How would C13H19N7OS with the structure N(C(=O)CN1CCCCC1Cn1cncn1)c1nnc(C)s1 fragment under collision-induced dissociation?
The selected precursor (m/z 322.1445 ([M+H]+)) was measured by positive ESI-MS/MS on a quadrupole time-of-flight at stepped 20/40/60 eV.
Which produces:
MZ           INTENSITY    Ion
82.0667      16           C5H8N+
110.0975     74           C7H12N+
138.0923     21           C8H12NO+
179.1301     100          C9H15N4+
253.1128     82           C11H17N4OS+
322.1454     67           C13H20N7OS+
CCS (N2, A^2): 173.1
